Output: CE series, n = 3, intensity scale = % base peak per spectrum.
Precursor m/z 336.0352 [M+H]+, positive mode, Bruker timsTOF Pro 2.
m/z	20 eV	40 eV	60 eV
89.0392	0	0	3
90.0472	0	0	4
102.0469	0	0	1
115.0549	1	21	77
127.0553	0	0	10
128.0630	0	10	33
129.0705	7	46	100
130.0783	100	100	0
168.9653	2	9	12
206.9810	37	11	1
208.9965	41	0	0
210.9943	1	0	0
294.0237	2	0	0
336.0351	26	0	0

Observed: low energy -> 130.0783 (C10H10+) base peak; high energy -> 129.0705 (C10H9+) base peak.
Which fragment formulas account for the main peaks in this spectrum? 208.9965 C10H10Br+, 206.9810 C10H8Br+, 168.9653 C7H6Br+, 130.0783 C10H10+, 129.0705 C10H9+, 128.0630 C10H8+, 127.0553 C10H7+, 115.0549 C9H7+
State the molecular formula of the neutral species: C14H14BrN3O2
Structure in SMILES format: Cc1nc(C(=O)N2CC(Cc3ccc(Br)cc3)C2)no1
